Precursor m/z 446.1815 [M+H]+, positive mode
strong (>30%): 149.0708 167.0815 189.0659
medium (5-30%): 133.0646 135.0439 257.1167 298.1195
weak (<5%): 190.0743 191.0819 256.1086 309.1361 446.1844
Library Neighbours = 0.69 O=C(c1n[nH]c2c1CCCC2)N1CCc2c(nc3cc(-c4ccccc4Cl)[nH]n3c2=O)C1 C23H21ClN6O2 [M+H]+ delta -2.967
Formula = C24H23N5O4
Smiles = c1cc(NC(=O)c2n[nH]c3c2CCCC3)ccc1OCc1nnc(-c2ccc(OC)cc2)o1
Instrument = Orbitrap ID-X
Collision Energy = NCE 30
